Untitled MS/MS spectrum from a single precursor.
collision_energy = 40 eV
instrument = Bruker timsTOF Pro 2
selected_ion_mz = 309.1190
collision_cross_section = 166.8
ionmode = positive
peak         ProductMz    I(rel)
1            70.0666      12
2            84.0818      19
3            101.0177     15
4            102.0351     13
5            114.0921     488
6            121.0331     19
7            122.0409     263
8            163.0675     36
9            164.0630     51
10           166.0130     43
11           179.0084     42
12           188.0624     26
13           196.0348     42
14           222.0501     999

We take [M+H]+, so the intact neutral weighs 309.1190 - 1.0073 = 308.1117 Da.
10 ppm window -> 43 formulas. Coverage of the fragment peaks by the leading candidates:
C14H17FN4OS +3.3 ppm, 100%
C13H19ClF2N2O2 +4.6 ppm, 98%
C12H19F2N2O3P +5.2 ppm, 97%
C11H15F3N4O3 +6.8 ppm, 97%
C9H20N6O2S2 +9.1 ppm, 99%
Note: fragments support C14H17FN4OS best. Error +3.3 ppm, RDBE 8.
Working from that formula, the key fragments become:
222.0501 C10H9FN3S+, loss of morpholine (C4H9NO)
196.0348 C8H7FN3S+, loss of C6H11NO
179.0084 C8H4FN2S+, loss of C6H14N2O
164.0630 C8H7FN3+, loss of C6H11NOS
114.0921 C6H12NO+, loss of C8H6FN3S
Parts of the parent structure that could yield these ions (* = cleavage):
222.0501 *CCSc1nnc(-c2ccccc2F)[nH]1
196.0348 *Sc1nnc(-c2ccccc2F)[nH]1
164.0630 *c1nnc(-c2ccccc2F)[nH]1
114.0921 *CCN1CCOCC1
What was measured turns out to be C1COCCN1CCSc1nnc(-c2ccccc2F)[nH]1, i.e. C14H17FN4OS.
